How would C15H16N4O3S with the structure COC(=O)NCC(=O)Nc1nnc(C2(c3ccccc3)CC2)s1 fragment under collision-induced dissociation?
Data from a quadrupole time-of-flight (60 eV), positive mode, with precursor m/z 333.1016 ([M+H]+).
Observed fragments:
over 30%	115.055 [C9H7+],117.071 [C9H9+],143.073,189.036
5 to 30%	91.055 [C7H7+],103.055 [C8H7+],120.004,130.066,142.066,147.014,147.027,148.024
